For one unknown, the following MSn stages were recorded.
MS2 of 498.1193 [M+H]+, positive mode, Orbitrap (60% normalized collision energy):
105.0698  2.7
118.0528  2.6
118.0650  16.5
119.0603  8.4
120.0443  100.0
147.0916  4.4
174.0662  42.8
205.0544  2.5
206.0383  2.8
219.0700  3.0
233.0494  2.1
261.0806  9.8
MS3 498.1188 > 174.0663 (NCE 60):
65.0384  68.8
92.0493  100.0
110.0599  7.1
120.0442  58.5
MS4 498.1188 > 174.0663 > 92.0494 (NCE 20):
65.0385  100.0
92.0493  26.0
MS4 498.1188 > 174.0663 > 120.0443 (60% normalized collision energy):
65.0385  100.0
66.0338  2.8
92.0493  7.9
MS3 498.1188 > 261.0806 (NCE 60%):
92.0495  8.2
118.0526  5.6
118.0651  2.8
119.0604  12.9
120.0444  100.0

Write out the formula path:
C22H24N7OS3+ -(C10H11N3S2)-> C12H13N4OS+
FORMULA: C22H23N7OS3
SMILES: CCn1c(SCC(=O)Nc2nnc(SCc3cccc(C)c3)s2)nnc1-c1ccc(N)cc1
